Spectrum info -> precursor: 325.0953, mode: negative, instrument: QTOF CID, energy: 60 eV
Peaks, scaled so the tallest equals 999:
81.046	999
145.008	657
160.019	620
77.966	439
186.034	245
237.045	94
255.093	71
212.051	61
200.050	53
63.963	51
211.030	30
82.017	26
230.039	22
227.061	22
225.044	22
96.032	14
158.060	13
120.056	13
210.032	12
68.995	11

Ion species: [M-H]-. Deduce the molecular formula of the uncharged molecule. C11H17F3N4O2S. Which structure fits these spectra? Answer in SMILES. Cn1cnc(S(=O)(=O)NC2CCN(CC(F)(F)F)CC2)c1. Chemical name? 1-methyl-N-[1-(2,2,2-trifluoroethyl)piperidin-4-yl]-1H-imidazole-4-sulfonamide.
